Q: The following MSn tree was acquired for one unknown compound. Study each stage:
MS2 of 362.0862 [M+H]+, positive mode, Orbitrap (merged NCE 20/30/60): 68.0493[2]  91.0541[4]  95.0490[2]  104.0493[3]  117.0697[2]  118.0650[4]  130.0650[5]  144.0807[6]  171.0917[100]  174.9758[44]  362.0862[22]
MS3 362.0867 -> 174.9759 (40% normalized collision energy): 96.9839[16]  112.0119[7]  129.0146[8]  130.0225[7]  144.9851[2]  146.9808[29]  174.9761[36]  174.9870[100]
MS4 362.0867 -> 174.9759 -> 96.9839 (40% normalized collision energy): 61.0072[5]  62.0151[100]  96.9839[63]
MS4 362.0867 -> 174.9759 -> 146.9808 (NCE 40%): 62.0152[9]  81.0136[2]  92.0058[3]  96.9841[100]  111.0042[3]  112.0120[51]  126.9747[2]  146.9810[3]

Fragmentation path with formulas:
C18H15ClF2N3O+ -(C11H13N3)-> C7H2ClF2O+ -(CO)-> C6H2ClF2+
Assigned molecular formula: C18H14ClF2N3O. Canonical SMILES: O=C(NCCc1ccn(-c2ccccc2)n1)c1cc(F)c(F)cc1Cl.
